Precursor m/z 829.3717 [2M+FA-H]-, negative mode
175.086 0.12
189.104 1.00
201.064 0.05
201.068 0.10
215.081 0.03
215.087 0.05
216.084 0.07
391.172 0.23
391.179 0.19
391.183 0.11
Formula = C22H24N4O3
Precursor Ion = C45H49N8O8-
Fragments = 391.179 C22H23N4O3-; 201.068 C11H9N2O2-; 189.104 C11H13N2O-; 175.086 C10H11N2O-
Smiles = COc1ccc2[nH]cc(CCNC(=O)Nc3ccc(NC(=O)C4CC4)cc3)c2c1
Name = N-[4-({[2-(5-methoxy-1H-indol-3-yl)ethyl]carbamoyl}amino)phenyl]cyclopropanecarboxamide
Instrument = Bruker timsTOF Pro 2
Collision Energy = 60 eV
